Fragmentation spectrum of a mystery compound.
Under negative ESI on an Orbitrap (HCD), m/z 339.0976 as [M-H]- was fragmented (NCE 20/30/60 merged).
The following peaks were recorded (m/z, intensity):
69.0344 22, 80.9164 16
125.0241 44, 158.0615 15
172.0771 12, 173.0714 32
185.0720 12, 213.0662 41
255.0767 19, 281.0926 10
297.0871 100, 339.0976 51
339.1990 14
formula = C18H16N2O5
smiles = Cc1cc(=O)c(OCC(=O)Nc2ccc3c(C)cc(=O)[nH]c3c2)co1
